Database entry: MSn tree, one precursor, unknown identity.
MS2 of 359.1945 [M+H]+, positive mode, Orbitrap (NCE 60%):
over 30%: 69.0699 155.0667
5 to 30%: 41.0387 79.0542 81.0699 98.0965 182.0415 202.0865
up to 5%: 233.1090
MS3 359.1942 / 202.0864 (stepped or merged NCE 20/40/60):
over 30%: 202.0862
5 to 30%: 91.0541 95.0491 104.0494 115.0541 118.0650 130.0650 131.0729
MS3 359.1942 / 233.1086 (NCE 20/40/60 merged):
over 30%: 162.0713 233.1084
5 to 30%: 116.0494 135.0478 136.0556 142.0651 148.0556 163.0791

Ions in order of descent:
C18H26F3N2O2+, minus C5H12F2O gives C13H14FN2O+
1. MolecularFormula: C18H25F3N2O2
2. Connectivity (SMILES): CC(CCNC(=O)N1CC(C(C)(C)O)C1)c1cccc(C(F)(F)F)c1
